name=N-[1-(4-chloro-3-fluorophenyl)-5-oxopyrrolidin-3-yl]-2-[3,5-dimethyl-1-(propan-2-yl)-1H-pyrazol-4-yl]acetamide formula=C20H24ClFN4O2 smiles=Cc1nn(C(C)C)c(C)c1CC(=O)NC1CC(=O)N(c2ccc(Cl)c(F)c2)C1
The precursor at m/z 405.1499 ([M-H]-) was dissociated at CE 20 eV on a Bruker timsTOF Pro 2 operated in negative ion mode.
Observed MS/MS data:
- big peaks (over 30%): 210.013 [C10H6ClFNO-] 405.151 [C20H23ClFN4O2-]
- mid-size peaks (5 to 30%): 194.129 [C10H16N3O-]
- small peaks (up to 5%): 363.142 [C18H21ClFN4O-]
